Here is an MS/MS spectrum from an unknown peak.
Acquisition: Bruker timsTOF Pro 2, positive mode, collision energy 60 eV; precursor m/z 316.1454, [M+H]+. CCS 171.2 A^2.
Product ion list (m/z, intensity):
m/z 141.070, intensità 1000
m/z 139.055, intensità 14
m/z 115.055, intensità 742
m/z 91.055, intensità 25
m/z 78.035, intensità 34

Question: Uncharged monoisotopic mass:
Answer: 315.1372
Question: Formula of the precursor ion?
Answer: C20H18N3O+
Question: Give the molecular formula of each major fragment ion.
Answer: 141.070 C11H9+
Question: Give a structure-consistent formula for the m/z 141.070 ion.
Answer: C11H9+
Question: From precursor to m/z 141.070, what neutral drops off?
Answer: C9H9N3O
Question: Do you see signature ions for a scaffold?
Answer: 91.055 = benzyl/tropylium
Question: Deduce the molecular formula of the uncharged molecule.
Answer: C20H17N3O
Question: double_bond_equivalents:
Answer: 14
Question: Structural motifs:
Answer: benzene ring, pyridine, pyrimidine
Question: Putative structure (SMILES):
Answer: CN(Cc1cccc2ccccc12)c1cc(=O)n2ccccc2n1
